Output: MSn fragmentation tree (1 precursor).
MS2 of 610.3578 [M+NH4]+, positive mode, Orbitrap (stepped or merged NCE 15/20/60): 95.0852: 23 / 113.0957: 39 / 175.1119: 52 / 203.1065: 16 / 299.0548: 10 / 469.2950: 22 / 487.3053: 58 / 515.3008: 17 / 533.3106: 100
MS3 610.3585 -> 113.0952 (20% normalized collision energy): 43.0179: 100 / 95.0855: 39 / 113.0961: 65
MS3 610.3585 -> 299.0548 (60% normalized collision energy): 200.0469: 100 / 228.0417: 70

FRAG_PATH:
C32H52NO10+ -(C25H39NO9)-> C7H13O+
What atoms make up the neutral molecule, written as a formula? C32H48O10. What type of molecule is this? Lipids and lipid-like molecules > Prenol lipids > Triterpenoids. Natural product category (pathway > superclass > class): Terpenoids / Triterpenoids. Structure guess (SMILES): CC(=O)OC(C)(C)CCC(=O)C(C)(O)C1C(O)CC2(C)C3CC=C(C(C)(C)C(=O)O)C(CC(=O)O)C3(C)C(=O)CC12C. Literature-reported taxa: Trichosanthes cucumeroides.
